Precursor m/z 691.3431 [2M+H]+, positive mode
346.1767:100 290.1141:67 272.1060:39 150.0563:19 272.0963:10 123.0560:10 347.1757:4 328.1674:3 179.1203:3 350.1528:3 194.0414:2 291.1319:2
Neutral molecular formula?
C18H23N3O4
Deduce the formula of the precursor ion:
C36H47N6O8+
Groups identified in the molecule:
carboxylic acid, amide, methoxy, benzene ring, pyrazole
What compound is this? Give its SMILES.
CCc1c(C(=O)Nc2ccc(C(=O)O)c(OC)c2)cnn1C(C)(C)C
Instrument:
Bruker timsTOF Pro 2
CE:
stepped 20/40/60 eV
CCS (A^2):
285.0
